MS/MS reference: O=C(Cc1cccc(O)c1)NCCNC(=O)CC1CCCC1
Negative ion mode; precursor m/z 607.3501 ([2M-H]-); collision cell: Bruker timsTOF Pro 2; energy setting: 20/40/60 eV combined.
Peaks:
107.0504:17 169.1347:3 303.1720:100
